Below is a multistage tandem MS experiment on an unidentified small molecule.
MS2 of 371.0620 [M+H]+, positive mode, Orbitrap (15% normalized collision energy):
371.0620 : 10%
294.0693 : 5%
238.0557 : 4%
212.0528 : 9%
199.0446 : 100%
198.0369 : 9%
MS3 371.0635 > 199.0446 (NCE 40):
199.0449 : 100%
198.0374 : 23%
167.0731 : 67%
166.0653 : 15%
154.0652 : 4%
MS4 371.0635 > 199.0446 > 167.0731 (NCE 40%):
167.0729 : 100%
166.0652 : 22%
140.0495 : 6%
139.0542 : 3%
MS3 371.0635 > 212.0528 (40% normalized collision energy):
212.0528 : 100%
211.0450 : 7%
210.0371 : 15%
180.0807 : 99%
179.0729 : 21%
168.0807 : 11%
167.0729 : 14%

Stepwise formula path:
C17H15N4O2S2+ -(C4H5N3O2S)-> C13H10NS+
1. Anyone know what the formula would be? C17H14N4O2S2
2. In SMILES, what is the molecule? c12ccccc1Sc1ccccc1N2Cc1nnc(SCC(N)=O)o1
